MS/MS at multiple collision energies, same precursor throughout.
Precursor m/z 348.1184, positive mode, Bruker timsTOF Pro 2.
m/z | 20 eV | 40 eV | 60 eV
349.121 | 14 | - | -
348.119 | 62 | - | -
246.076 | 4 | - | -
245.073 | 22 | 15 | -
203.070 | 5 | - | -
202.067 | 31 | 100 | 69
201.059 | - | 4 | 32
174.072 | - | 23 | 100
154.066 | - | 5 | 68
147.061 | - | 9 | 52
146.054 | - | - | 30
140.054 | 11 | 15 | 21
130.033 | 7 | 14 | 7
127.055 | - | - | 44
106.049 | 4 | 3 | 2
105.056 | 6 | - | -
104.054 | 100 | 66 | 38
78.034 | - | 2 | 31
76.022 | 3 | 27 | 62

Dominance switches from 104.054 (C4H10NS+) to 174.072 (C11H9FN+) across the collision energy range.
- Which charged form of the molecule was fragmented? [M+H]+
- Major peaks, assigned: 245.073 C13H10FN2O2+; 202.067 C12H9FNO+; 201.059 C12H8FNO+; 174.072 C11H9FN+; 104.054 C4H10NS+; 78.034 C5H4N+; 76.022 C2H6NS+
- Which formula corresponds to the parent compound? C17H18FN3O2S
- Can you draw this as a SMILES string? O=C(NCc1cccnc1Oc1cccc(F)c1)N1CCSCC1
